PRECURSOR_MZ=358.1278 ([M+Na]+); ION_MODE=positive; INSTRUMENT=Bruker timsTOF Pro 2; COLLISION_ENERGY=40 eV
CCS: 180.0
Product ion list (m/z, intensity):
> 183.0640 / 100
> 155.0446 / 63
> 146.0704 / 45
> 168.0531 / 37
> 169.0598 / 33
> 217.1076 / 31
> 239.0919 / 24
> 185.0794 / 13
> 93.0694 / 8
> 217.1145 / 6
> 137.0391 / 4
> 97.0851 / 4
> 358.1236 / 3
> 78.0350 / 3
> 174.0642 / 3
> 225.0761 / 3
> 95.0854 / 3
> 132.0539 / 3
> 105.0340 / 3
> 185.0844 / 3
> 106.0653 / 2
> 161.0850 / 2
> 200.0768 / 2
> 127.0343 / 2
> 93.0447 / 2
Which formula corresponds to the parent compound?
C18H17N5O2
What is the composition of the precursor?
C18H17N5NaO2+
Which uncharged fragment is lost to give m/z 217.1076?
C7H4NNaO
Assigned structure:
CC(Oc1ccccc1C#N)C(=O)N(C)Cc1nnc2ccccn12
